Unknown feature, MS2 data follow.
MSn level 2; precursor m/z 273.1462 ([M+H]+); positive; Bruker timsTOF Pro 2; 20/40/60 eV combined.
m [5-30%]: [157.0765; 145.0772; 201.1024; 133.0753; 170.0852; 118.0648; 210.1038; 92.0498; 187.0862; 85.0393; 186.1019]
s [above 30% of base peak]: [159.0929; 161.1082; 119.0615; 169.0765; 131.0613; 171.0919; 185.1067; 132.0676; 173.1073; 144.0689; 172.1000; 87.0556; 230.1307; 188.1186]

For [M+H]+ the neutral molecule weighs 273.1462 - 1.0073 = 272.1389.
19 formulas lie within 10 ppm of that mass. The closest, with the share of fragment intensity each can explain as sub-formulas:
C13H16N6O +1.3 ppm, 100%
C10H17FN6O2 -2.9 ppm, 77%
C11H21N4O2P -4.7 ppm, 54%
C8H16F4N6 +6.1 ppm, 44%
C15H25ClS +8.7 ppm, 38%
The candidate C13H16N6O wins on explained fragment intensity; error +1.3 ppm, RDBE 9.
Fragments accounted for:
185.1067 C12H13N2+, loss of CH4N4O
173.1073 C11H13N2+, loss of C2H4N4O
171.0919 C11H11N2+, loss of C2H6N4O
169.0765 C11H9N2+, loss of C2H8N4O
161.1082 C10H13N2+, loss of C3H4N4O
159.0929 C10H11N2+, loss of C3H6N4O
132.0676 C8H8N2+, loss of C5H9N4O
131.0613 C8H7N2+, loss of C5H10N4O
119.0615 C7H7N2+, loss of C6H10N4O
Assign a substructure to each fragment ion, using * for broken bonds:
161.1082 *Nc1ccccc1N1CCCC1
159.0929 *Nc1ccccc1N1CCCC1
What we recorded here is N-[2-(pyrrolidin-1-yl)phenyl]-2-(1H-1,2,3,4-tetrazol-1-yl)acetamide, with formula C13H16N6O and SMILES O=C(Cn1cnnn1)Nc1ccccc1N1CCCC1.
